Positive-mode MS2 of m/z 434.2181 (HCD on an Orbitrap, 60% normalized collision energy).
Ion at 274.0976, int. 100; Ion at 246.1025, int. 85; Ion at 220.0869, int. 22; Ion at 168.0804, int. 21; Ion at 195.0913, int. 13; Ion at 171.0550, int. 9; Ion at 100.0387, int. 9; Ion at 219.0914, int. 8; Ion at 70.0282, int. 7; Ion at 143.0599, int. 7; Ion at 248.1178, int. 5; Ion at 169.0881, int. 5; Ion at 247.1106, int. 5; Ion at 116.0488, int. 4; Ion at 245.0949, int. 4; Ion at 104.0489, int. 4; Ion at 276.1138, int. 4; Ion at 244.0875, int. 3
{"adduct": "[M+H]+", "neutral_mass": "433.2114", "candidate_formulas": "C24H27N5O3 (-1.3 ppm), C17H32F4N3O3P (-2.1 ppm), C21H28FN5O4 (-3.9 ppm); 55 CHNOPSFCl formulas within 5 ppm", "formula": "C24H27N5O3", "groups": "amide; aniline nitrogen; benzene ring; pyrimidine", "smiles": "O=C(CCCCCCNC(=O)c1cnc(N(c2ccccc2)c2ccccc2)nc1)NO"}
